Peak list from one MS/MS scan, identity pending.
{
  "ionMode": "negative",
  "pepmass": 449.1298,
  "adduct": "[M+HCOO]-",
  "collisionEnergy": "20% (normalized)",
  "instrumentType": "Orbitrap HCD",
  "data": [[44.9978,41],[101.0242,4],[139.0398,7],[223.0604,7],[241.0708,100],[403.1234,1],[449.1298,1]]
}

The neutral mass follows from [M+HCOO]- as 449.1298 - 44.9982 = 404.1316 Da.
For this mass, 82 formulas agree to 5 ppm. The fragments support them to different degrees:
C17H23F3N4S2 -0.1 ppm, 100%
C15H26F2O8S -0.1 ppm, 100%
C17H24O11 -0.7 ppm, 100%
C17H15F3N8O -1.2 ppm, 100%
C12H21N8O6P -1.4 ppm, 100%
Coverage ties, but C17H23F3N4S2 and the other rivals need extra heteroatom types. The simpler C17H24O11 is right (-0.7 ppm; RDBE 6).
Candidate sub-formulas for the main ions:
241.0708 C11H13O6-, loss of C7H12O7
223.0604 C11H11O5-, loss of C7H14O8
139.0398 C7H7O3-, loss of C11H18O10
101.0242 C4H5O3-, loss of C14H20O10
44.9978 CHO2-, loss of C17H24O11
Structural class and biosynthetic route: Terpenoids / Monoterpenoids / Iridoids monoterpenoids
The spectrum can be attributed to Hastatoside, C17H24O11, COC(=O)C1=COC(OC2OC(CO)C(O)C(O)C2O)C2C(C)CC(=O)C12O.
